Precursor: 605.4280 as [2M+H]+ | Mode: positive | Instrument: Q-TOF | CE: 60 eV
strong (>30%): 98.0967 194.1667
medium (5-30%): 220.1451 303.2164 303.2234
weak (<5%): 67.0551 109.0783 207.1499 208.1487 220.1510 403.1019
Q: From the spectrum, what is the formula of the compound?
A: C17H26N4O
Q: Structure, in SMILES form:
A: Cc1n[nH]c(C)c1C1CCCCCN1C(=O)NC1CC=CC1
